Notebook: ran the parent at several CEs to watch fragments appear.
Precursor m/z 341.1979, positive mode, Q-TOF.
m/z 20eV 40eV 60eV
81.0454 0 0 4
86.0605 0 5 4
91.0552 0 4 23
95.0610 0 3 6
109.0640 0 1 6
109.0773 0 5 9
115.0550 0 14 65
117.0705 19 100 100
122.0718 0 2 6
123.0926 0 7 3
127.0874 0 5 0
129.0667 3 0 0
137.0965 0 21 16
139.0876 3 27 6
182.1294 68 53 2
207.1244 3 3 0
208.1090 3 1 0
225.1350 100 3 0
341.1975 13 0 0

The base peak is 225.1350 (C10H17N4O2+) when the collision energy is low and 117.0705 (C9H9+) when it is high.
- State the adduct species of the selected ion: [M+H]+
- Provide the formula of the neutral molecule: C19H24N4O2
- Candidate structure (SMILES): CCn1cc(C2CN(C(=O)NC3CCc4ccccc43)CCO2)cn1
